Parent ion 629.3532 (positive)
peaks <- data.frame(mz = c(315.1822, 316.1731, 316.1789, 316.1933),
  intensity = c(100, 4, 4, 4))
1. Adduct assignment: [2M+H]+
2. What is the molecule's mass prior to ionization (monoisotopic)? 314.1743
3. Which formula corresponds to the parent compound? C17H22N4O2
4. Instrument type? Bruker timsTOF Pro 2
5. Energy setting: 20 eV
6. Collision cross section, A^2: 242.0
